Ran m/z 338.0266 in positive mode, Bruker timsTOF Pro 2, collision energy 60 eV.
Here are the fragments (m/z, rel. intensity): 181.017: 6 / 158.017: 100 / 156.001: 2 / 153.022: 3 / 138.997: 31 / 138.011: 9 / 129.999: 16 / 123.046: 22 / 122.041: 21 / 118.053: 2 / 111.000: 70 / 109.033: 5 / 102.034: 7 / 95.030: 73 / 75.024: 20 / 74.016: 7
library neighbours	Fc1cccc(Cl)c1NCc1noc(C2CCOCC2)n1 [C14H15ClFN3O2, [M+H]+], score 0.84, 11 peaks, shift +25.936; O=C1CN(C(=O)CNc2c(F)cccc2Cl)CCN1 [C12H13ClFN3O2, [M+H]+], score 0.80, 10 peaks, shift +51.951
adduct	[M+H]+
formula	C15H10Cl2FN3O
fragments	181.017 C8H6ClN2O+; 158.017 C7H6ClFN+; 129.999 C6H4ClF+; 122.041 C7H5FN+; 111.000 C6H4Cl+; 109.033 C6H4FN+; 102.034 C7H4N+; 95.030 C6H4F+
smiles	Fc1ccc(NCc2nnc(-c3cccc(Cl)c3)o2)c(Cl)c1
